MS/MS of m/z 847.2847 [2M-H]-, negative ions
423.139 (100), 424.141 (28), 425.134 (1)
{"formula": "C23H24N2O4S", "instrument": "Bruker timsTOF Pro 2", "collision_energy": "20 eV", "ccs": "273.5"}
